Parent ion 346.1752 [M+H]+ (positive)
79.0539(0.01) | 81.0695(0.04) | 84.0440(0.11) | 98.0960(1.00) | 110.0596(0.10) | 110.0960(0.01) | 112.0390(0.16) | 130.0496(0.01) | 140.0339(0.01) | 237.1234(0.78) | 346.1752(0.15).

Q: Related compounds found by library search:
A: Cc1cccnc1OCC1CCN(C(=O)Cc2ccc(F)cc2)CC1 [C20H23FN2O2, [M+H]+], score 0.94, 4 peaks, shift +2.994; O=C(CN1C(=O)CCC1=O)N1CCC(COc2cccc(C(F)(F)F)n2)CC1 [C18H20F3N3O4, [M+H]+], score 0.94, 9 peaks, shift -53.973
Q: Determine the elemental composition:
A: C18H23N3O4
Q: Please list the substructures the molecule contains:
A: amide, imide, pyridine, piperidine
Q: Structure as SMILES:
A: Cc1cccnc1OCC1CCN(C(=O)CN2C(=O)CCC2=O)CC1
Q: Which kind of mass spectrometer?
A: Orbitrap ID-X
Q: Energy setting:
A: merged NCE 15/20/60
